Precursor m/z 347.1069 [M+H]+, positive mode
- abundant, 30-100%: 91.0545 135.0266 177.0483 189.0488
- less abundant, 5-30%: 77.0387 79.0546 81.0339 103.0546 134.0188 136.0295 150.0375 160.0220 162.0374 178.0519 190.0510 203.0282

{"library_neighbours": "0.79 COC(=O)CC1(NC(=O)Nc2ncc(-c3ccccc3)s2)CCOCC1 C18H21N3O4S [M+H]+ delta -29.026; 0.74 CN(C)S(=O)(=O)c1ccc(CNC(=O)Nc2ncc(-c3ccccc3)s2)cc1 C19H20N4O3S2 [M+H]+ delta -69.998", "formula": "C17H18N2O4S", "precursor_ion": "C17H19N2O4S+", "fragments": "203.0282 C10H7N2OS+; 189.0488 C10H9N2S+; 177.0483 C9H9N2S+; 162.0374 C9H8NS+; 91.0545 C7H7+; 81.0339 C5H5O+; 79.0546 C6H7+; 77.0387 C6H5+", "diagnostic_ions": "77.0387 = phenyl", "smiles": "O=C(O)CCC1CC(C(=O)Nc2nc(-c3ccccc3)cs2)CO1", "instrument": "Bruker timsTOF Pro 2", "collision_energy": "60 eV", "ccs": "178.3"}
